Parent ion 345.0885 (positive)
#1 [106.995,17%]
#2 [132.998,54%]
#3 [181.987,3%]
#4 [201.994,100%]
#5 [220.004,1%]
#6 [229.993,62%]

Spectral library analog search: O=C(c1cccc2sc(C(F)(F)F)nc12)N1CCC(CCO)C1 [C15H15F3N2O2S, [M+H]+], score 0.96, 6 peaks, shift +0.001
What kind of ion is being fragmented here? [M+H]+
Give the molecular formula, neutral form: C15H15F3N2O2S
Major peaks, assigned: 201.994 C8H3F3NS+, 132.998 C7H3NS+
Resolved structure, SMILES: CC1CC(O)CCN1C(=O)c1cccc2sc(C(F)(F)F)nc12
Instrument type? Bruker timsTOF Pro 2
Which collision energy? 60 eV
CCS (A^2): 171.3
